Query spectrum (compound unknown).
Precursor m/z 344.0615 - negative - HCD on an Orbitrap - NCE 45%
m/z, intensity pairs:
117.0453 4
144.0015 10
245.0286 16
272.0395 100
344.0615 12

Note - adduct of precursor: [M-H]-. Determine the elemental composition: C17H13ClFN3O2. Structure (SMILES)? c1(C(=O)OCC)nc(Nc2ccc(F)c(Cl)c2)c2ccccc2n1. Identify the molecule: ethyl 4-[(3-chloro-4-fluorophenyl)amino]quinazoline-2-carboxylate.
